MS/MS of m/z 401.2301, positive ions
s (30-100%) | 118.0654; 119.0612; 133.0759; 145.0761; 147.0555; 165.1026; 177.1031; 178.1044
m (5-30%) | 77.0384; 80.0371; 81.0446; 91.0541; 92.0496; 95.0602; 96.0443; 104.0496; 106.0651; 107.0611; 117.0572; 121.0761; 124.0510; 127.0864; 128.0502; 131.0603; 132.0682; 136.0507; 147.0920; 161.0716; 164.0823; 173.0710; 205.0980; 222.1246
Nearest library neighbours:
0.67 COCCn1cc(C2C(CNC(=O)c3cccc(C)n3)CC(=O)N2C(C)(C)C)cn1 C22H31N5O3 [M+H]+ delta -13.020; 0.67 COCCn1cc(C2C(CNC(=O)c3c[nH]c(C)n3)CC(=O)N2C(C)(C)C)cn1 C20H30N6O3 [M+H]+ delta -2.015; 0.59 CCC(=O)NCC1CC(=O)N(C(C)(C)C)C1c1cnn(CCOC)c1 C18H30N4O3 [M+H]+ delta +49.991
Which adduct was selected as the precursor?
[M+H]+
Identify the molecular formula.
C20H28N6O3
Assign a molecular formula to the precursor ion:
C20H29N6O3+
Which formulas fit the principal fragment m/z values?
177.1031 C10H13N2O+, 165.1026 C9H13N2O+, 147.0555 C8H7N2O+, 145.0761 C9H9N2+, 133.0759 C8H9N2+, 132.0682 C8H8N2+, 119.0612 C7H7N2+, 118.0654 C8H8N+
Structure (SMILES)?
COCCn1cc(C2C(CNC(=O)c3ccnnc3)CC(=O)N2C(C)(C)C)cn1
Which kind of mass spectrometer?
Bruker timsTOF Pro 2
CE:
60 eV
CCS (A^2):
199.5
